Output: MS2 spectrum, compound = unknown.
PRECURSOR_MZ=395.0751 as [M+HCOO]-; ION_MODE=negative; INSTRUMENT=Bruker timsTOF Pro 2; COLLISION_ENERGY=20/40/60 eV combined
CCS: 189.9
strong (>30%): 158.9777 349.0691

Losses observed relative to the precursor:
CH2O2 (formic acid from the adduct) to 349.0691
Formula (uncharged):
C15H18Cl2F2N2O
Please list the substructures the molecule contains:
amide; tertiary amine; benzene ring; piperidine; aryl chloride
Tentative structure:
O=C(Cc1ccc(Cl)c(Cl)c1)NC1CCN(CC(F)F)CC1
